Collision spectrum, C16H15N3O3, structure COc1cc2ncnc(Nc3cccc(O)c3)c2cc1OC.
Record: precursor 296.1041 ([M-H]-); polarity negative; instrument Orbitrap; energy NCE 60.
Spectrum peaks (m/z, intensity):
210.0666(100.0) 238.0614(78.9)[C13H8N3O2-] 220.0510(58.0)[C13H6N3O-] 265.0484(50.4)[C14H7N3O3-] 266.0561(40.6)[C14H8N3O3-] 237.0536(29.9) 192.0561(18.5) 194.0720(15.0)
